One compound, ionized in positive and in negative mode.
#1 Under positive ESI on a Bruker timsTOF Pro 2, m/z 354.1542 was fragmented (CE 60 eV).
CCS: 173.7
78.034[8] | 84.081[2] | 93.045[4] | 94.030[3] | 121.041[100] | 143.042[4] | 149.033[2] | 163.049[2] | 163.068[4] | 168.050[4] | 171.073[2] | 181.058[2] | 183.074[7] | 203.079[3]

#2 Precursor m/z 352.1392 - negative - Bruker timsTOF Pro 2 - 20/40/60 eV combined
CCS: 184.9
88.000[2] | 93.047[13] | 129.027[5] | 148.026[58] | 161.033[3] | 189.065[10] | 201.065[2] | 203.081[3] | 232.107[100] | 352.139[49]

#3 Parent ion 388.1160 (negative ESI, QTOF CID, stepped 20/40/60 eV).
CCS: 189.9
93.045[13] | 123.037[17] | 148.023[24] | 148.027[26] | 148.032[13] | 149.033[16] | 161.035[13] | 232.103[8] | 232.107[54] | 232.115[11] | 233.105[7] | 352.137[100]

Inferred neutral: 353.1469 from 354.1542 as [M+H]+, 353.1465 from 352.1392 as [M-H]-, 353.1466 from 388.1160 as [M+Cl]-
FORMULA: C16H18F3N5O
FRAGMENTS: from the [M+Cl]- precursor, 352.137 C16H17F3N5O-, 232.107 C10H13F3N3-, 149.033 C5H4F3N2-, 93.045 C5H5N2-
SMILES: CN(CC1CCc2nc(C(F)(F)F)cn2C1)C(=O)Nc1cccnc1
